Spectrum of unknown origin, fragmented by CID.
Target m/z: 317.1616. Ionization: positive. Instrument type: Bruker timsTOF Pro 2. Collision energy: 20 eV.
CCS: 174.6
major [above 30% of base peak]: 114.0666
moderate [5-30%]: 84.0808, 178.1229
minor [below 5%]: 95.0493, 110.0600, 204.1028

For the [M+H]+ case the neutral comes to 317.1616 - 1.0073 = 316.1543 Da.
My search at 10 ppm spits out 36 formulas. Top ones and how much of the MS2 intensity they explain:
C9H20N10OS +0.3 ppm, 100%
C13H21FN4O4 -1.1 ppm, 100%
C16H20N4O3 +2.5 ppm, 100%
Candidate C16H20N4O3 preferred (+2.5 ppm, RDBE 9); candidates such as C9H20N10OS achieve the same coverage only with more heteroatom kinds.
Identify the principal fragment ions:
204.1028 C12H14NO2+, loss of C4H7N3O
178.1229 C11H16NO+, loss of C5H5N3O2
114.0666 C4H8N3O+, loss of C12H13NO2
84.0808 C5H10N+, loss of C11H11N3O3
Explained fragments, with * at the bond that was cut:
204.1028 *C(=O)NC1CCCC1Oc1ccccc1
178.1229 *NC1CCCC1Oc1ccccc1
114.0666 *NCc1noc(C)n1
84.0808 *NC1CCCC1*
The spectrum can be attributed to 3-[(5-methyl-1,2,4-oxadiazol-3-yl)methyl]-1-(2-phenoxycyclopentyl)urea, C16H20N4O3, Cc1nc(CNC(=O)NC2CCCC2Oc2ccccc2)no1.
